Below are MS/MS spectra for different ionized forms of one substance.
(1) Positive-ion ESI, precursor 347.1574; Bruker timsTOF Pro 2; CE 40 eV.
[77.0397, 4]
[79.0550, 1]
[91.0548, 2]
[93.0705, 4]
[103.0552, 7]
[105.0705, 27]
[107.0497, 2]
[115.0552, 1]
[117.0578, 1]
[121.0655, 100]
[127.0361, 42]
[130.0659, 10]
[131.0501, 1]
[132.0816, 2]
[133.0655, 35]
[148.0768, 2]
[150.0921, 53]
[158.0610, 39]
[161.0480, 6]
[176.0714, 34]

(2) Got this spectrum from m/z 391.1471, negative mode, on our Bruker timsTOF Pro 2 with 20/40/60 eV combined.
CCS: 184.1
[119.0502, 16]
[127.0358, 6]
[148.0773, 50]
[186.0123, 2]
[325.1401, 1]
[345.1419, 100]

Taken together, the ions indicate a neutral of 346.1501 from 347.1574 as [M+H]+, 346.1489 from 391.1471 as [M+HCOO]-.
Formula	C19H20F2N2O2
Fragments	from the [M+H]+ precursor, 176.0714 C10H10NO2+, 161.0480 C9H7NO2+, 127.0361 C7H5F2+
Smiles	c1ccc(F)c(CC(C)NC(=O)N2CCc3ccc(O)cc3C2)c1F
